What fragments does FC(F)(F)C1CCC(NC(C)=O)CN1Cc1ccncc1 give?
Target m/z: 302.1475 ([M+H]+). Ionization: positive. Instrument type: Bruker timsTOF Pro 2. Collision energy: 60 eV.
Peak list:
LARGE [over 30%]: [93.0576 92.0500 80.0500]
MEDIUM [5 to 30%]: [164.0689 152.0687 145.0766 119.0606 118.0653 108.0684 107.0607 106.0658 79.0422 65.0394]
SMALL [up to 5%]: [138.0532 112.0371 105.0454]
CCS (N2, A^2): 166.8
